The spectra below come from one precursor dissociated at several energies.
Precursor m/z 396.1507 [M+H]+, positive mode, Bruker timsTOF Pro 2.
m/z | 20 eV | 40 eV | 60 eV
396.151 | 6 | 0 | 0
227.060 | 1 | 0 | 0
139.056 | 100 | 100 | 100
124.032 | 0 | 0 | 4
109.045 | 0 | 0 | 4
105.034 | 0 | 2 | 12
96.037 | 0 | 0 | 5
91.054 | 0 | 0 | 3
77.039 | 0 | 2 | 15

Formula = C17H22FN5O3S
Smiles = COc1ccc(CN(C)C(=O)CSc2nnnn2CC2CCCO2)cc1F
